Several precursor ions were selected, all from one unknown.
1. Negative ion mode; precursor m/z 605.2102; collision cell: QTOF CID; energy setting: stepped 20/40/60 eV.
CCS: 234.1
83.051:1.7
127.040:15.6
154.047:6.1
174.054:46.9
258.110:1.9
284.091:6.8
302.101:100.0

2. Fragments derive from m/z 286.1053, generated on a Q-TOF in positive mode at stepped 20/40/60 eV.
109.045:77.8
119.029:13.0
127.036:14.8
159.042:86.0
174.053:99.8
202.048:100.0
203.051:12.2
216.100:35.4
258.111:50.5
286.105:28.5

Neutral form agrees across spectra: 303.1087 from 605.2102 as [2M-H]-, 303.1086 from 286.1053 as [M+H-H2O]+.
What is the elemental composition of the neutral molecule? C14H16F3NO3. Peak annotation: from the [2M-H]- precursor, 302.101 C14H15F3NO3-; 174.054 C8H7F3N-; 154.047 C8H6F2N-; 127.040 C6H7O3-. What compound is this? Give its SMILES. Cc1ccc(C(F)(F)F)cc1NC(=O)CC(C)(C)C(=O)O.
